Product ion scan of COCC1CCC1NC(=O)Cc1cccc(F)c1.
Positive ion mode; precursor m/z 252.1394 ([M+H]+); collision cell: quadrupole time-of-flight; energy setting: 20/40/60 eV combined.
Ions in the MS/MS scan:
- [220.114, 41] "C13H15FNO+"
- [154.067, 9] "C8H9FNO+"
- [109.045, 100] "C7H6F+"
- [84.081, 60] "C5H10N+"
- [83.030, 14]
- [67.055, 2] "C5H7+"
